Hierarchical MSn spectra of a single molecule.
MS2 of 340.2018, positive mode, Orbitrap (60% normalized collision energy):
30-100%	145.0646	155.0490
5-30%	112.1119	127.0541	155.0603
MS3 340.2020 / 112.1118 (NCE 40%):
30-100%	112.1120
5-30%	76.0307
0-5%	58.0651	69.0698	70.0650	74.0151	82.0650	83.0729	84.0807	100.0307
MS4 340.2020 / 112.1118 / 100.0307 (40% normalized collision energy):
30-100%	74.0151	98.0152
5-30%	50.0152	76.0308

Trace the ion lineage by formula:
C20H26N3O2+, minus C13H12N2O2 gives C7H14N+
{"adduct": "[M+H]+", "formula": "C20H25N3O2", "smiles": "CN1CCC(CNC(=O)CNC(=O)c2ccc3ccccc3c2)CC1"}
